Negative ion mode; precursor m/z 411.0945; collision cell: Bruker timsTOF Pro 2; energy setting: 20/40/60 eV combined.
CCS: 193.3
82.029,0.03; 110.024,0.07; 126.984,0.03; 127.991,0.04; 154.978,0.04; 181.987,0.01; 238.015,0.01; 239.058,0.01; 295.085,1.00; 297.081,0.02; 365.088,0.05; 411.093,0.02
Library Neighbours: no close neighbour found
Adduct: [M+HCOO]-
Candidate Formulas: C15H18ClF3N2O3 (+1.3 ppm), C18H20ClFN2OS (-1.6 ppm), C11H14N10O3S (-2.2 ppm), C11H14ClF3N8O (+8.7 ppm); 141 CHNOPSFCl formulas within 10 ppm
Formula: C15H18ClF3N2O3
Neutral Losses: CH2O2 (formic acid from the adduct) to 365.088
Smiles: CC(C)COc1ncc(C(=O)N2CCC(O)(C(F)(F)F)C2)cc1Cl
